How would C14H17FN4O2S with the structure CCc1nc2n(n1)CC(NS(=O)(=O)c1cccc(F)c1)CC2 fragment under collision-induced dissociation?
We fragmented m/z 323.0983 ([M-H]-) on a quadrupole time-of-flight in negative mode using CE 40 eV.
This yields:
x 95.030 | y 155
x 110.041 | y 441
x 110.072 | y 81
x 111.024 | y 31
x 158.992 | y 268
x 163.099 | y 31
x 165.114 | y 86
x 174.004 | y 1000
x 323.098 | y 145
CCS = 175.6
